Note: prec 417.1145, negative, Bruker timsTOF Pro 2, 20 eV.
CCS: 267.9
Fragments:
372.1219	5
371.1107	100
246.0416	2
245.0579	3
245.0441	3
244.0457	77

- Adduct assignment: [M+HCOO]-
- What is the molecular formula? C16H24N2O4S2
- Any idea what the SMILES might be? O=C(NCC1(C)COC1)c1ccc(S(=O)(=O)N2CCC(C)CC2)s1
